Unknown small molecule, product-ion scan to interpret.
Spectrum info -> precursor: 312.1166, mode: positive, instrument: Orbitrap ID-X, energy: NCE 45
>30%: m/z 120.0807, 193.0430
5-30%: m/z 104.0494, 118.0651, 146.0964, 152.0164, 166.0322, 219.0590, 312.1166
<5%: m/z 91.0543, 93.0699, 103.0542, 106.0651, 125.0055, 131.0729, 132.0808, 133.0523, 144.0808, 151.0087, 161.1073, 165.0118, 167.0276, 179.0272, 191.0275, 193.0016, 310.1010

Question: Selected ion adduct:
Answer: [M+H]+
Question: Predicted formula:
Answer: C17H17N3OS
Question: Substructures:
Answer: phenol, aniline nitrogen, benzene ring, piperazine, thiazole
Question: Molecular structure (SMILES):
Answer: Oc1ccc2nc(N3CCN(c4ccccc4)CC3)sc2c1
Question: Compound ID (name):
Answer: 2-(4-phenylpiperazin-1-yl)benzo[d]thiazol-6-ol
